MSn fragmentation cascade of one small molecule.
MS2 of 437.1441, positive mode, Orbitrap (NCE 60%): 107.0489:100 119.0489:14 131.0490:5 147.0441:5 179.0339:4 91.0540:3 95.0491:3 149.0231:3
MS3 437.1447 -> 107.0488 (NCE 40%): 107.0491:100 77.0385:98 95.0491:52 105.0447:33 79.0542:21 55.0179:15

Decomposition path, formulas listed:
C21H25O10+ -(C14H18O9)-> C7H7O+
1. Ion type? [M+H]+
2. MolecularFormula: C21H24O10
3. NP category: Shikimates and Phenylpropanoids / Flavonoids / Chalcones
4. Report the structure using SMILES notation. O=C(c1ccc(O)c(C2OC(CO)C(O)C(O)C2O)c1O)C(O)Cc1ccc(O)cc1
5. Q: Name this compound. Coatlin A
